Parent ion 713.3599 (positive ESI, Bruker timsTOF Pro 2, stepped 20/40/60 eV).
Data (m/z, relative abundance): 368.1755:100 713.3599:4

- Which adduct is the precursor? [2M+Na]+
- Write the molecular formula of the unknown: C19H24FN3O2
